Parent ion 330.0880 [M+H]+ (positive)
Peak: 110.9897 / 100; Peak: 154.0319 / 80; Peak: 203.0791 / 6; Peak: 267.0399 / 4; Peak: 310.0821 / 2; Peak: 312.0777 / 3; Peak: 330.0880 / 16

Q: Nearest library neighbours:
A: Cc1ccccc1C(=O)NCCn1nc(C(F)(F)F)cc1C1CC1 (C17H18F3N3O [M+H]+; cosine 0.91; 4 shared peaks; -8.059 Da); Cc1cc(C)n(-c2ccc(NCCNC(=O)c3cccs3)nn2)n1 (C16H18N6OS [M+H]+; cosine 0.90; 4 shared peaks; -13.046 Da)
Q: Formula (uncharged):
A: C14H14F3N3OS
Q: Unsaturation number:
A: 8
Q: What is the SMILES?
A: FC(F)(F)c1cc(C2CC2)n(CCNC(=O)c2ccsc2)n1
Q: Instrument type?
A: Orbitrap ID-X
Q: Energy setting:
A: stepped or merged NCE 20/30/60
